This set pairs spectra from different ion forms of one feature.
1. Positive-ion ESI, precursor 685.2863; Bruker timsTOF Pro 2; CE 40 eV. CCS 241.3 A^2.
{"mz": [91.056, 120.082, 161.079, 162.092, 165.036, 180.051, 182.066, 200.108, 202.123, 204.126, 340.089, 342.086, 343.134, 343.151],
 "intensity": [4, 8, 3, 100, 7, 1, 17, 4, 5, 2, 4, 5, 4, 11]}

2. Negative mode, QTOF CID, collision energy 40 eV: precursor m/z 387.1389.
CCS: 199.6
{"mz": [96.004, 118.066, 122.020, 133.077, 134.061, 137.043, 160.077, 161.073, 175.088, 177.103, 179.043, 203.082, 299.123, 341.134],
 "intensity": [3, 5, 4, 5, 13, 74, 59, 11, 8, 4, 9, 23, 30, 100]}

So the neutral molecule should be 342.1395 from 685.2863 as [2M+H]+, 342.1407 from 387.1389 as [M+HCOO]-.
- What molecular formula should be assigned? C19H22N2O2S
- Peak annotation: from the [2M+H]+ precursor, 165.036 C9H9OS+, 162.092 C10H12NO+, 120.082 C8H10N+
- Translate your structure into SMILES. CC(=O)Nc1cccc(C(C)NC(=O)C2CC2c2ccc(C)s2)c1
- Any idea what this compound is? N-[1-(3-acetamidophenyl)ethyl]-2-(5-methylthiophen-2-yl)cyclopropane-1-carboxamide
